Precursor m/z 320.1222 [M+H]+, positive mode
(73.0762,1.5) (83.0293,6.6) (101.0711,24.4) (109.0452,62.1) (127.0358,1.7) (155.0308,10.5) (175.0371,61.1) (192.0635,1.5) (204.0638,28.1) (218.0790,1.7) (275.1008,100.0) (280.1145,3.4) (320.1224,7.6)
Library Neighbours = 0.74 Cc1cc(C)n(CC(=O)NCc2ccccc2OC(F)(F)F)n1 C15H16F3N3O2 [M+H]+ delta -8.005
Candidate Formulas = C13H16F3N3O3 (+1.7 ppm), C11H13F4N7 (-6.1 ppm), C10H17N5O7 (+6.7 ppm); 47 CHNOPSFCl formulas within 10 ppm
Formula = C13H16F3N3O3
Smiles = CN(CC(N)=O)CC(=O)NCc1ccccc1OC(F)(F)F
Instrument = Bruker timsTOF Pro 2
Collision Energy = stepped 20/40/60 eV
Ccs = 169.5
